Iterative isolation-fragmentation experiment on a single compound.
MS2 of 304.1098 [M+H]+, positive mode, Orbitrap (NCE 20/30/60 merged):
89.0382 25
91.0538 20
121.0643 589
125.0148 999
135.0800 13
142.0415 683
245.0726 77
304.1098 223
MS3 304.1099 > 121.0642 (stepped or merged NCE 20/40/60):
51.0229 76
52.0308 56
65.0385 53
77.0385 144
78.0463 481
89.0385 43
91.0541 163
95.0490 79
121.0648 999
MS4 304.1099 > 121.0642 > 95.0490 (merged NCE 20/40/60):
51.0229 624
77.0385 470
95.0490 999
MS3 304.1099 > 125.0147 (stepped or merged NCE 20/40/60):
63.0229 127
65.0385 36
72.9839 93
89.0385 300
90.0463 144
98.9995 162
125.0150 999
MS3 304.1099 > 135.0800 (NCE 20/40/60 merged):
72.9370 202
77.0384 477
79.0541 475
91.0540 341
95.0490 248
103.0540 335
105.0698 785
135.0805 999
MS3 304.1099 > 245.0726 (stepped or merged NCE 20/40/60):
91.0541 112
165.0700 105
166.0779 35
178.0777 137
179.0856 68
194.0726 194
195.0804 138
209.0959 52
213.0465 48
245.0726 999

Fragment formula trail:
C17H19ClNO2+ -(C9H10ClNO)-> C8H9O+ -(C2H2)-> C6H7O+
C17H19ClNO2+ -(C10H13NO2)-> C7H6Cl+
C17H19ClNO2+ -(C8H8ClNO)-> C9H11O+
C17H19ClNO2+ -(C2H5NO)-> C15H14ClO+
Which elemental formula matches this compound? C17H18ClNO2
Chemical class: Phenol ethers
Tentative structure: c1cccc(CNC(=O)CCc2ccc(OC)cc2)c1Cl
